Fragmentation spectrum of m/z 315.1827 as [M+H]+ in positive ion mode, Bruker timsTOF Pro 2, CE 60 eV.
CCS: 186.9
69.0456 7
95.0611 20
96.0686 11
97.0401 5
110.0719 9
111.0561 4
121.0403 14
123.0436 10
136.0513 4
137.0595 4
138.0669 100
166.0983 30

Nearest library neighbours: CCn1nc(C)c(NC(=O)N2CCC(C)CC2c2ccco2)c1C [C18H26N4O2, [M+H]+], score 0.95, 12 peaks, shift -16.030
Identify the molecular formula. C17H22N4O2
Functional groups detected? amide; benzene ring; pyrazole
What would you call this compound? N-(1-ethyl-3,5-dimethyl-1H-pyrazol-4-yl)-N'-(2-ethylphenyl)ethanediamide
Suggested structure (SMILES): CCc1ccccc1NC(=O)C(=O)Nc1c(C)nn(CC)c1C
